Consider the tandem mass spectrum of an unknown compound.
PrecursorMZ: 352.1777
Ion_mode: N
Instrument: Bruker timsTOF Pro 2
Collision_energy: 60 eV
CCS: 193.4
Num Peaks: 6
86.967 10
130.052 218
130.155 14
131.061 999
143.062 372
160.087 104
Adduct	[M-H]-
Formula	C19H23N5O2
Smiles	Cn1nccc1C1OCCCC1C(=O)NCCc1nc2ccccc2[nH]1
Name	(2R,3R)-N-[2-(1H-1,3-benzodiazol-2-yl)ethyl]-2-(1-methyl-1H-pyrazol-5-yl)oxane-3-carboxamide
